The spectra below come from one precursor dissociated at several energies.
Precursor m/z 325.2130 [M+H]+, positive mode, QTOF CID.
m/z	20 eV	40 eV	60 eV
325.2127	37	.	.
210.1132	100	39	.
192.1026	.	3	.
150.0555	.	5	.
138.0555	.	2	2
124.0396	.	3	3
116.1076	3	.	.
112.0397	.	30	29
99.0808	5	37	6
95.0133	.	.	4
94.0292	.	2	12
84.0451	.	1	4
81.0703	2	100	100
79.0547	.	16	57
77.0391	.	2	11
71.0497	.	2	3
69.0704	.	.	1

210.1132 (C11H16NO3+) is most intense at low collision energy but is overtaken by 81.0703 (C6H9+) at high collision energy.
fragments: 210.1132 C11H16NO3+; 112.0397 C5H6NO2+; 99.0808 C6H11O+; 94.0292 C5H4NO+; 81.0703 C6H9+; 79.0547 C6H7+
formula: C17H28N2O4
smiles: O=C(NC1CCCOCC1)C1CC1C(=O)NC1CCCOCC1
